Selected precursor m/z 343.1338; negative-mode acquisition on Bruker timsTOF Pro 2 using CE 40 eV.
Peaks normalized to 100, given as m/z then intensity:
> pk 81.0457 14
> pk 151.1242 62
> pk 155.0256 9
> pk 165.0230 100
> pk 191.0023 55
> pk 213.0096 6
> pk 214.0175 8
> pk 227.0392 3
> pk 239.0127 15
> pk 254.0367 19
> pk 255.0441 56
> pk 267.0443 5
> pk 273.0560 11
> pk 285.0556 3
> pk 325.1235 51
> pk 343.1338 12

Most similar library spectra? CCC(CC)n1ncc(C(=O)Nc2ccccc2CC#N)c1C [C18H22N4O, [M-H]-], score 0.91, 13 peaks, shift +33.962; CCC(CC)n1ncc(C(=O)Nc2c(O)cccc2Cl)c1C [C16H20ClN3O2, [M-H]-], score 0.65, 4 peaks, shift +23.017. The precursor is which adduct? [M-H]-. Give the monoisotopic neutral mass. 344.1404. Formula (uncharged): C18H21ClN4O. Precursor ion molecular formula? C18H20ClN4O-. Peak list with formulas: 255.0441 C13H8ClN4-; 165.0230 C8H6ClN2-; 151.1242 C9H15N2-. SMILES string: c1(C)c(C(=O)Nc2ccc(Cl)cc2CC#N)cnn1C(CC)CC.
